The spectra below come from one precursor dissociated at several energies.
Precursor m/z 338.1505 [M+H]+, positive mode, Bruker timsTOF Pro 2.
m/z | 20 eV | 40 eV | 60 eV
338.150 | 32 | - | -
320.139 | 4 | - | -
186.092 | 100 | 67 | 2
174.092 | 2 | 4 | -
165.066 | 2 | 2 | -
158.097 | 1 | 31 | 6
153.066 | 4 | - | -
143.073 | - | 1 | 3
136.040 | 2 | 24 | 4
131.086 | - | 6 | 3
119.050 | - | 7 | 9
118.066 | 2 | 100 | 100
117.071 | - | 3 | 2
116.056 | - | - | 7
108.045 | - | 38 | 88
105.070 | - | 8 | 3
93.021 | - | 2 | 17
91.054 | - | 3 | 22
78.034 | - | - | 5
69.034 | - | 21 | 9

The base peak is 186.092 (C12H12NO+) when the collision energy is low and 118.066 (C8H8N+) when it is high.
{"fragments": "186.092 C12H12NO+; 158.097 C11H12N+; 136.040 C7H6NO2+; 118.066 C8H8N+; 108.045 C6H6NO+; 93.021 C5H3NO+; 91.054 C7H7+", "formula": "C19H19N3O3", "smiles": "COc1ccc(C(=O)NCCc2coc(-c3ccc(C)cc3)n2)nc1"}
